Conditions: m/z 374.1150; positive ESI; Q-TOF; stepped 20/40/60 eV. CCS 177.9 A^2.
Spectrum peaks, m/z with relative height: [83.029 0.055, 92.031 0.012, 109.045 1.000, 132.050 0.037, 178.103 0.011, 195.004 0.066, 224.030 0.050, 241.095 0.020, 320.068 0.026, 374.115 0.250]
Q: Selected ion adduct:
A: [M+H]+
Q: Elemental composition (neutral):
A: C16H18F3N3O2S
Q: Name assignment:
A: N-(cyclopropylmethyl)-1-(2,2-difluoroethyl)-N-[(4-fluorophenyl)methyl]-1H-pyrazole-4-sulfonamide
Q: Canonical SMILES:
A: O=S(=O)(c1cnn(CC(F)F)c1)N(Cc1ccc(F)cc1)CC1CC1
